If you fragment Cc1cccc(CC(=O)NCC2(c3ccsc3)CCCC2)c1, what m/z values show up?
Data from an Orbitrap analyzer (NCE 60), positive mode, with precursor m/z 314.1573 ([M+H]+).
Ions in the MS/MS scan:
strong (>30%): 97.010 [C5H5S+] 105.070 [C8H9+]
medium (5-30%): 81.070 [C6H9+]
weak (<5%): 67.054 [C5H7+] 70.065 79.054 [C6H7+] 134.096 [C9H12N+] 165.073 [C10H13S+]
